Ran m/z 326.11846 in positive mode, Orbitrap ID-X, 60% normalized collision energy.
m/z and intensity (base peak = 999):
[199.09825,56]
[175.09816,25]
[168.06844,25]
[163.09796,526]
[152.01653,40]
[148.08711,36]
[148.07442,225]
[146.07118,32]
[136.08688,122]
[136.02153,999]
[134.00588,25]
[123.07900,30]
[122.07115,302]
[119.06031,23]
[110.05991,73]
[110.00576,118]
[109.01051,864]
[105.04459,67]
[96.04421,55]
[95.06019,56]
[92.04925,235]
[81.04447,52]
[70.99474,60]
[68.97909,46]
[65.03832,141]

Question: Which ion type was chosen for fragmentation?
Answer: [M+H]+
Question: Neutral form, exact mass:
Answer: 325.1110
Question: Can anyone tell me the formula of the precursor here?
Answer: C15H16N7S+
Question: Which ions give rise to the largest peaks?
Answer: 163.09796 C8H11N4+, 148.08711 C8H10N3+, 148.07442 C7H8N4+, 146.07118 C8H8N3+
Question: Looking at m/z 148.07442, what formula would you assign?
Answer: C7H8N4+
Question: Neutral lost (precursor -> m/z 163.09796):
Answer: C7H5N3S
Question: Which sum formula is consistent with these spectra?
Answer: C15H15N7S
Question: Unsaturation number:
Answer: 12
Question: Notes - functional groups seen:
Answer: thiophene; pyrazole; pyrimidine
Question: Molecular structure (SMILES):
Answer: Cc1cc(NCc2cn(-c3cccs3)nn2)n2nc(C)cc2n1
